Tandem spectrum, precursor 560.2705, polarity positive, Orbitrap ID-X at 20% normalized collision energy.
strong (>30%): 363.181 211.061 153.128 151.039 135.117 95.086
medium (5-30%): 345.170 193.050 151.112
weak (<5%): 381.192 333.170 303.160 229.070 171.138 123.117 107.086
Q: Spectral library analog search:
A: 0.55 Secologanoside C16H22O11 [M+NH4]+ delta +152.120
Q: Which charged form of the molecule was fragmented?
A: [M+NH4]+
Q: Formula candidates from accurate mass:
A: C26H38O12 (+0.6 ppm), C20H35Cl2F3N10 (-1.6 ppm), C16H35F5N10OS2 (+1.8 ppm), C18H36FN8O8P (-2.0 ppm), C26H41Cl2N4O2P (+4.2 ppm); 202 CHNOPSFCl formulas within 5 ppm
Q: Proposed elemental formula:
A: C26H38O12
Q: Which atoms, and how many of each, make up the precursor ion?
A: C26H42NO12+
Q: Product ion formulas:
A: 363.181 C20H27O6+; 345.170 C20H25O5+; 211.061 C10H11O5+; 193.050 C10H9O4+; 151.039 C8H7O3+
Q: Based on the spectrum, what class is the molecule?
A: Organic oxygen compounds > Organooxygen compounds > Carbohydrates and carbohydrate conjugates
Q: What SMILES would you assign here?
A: CC=C1C(OC2OC(CO)C(O)C(O)C2O)OC=C2C(=O)OC3CC(C(C)CO)C(COC(=O)CC21)C3C
Q: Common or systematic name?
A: Jasminin
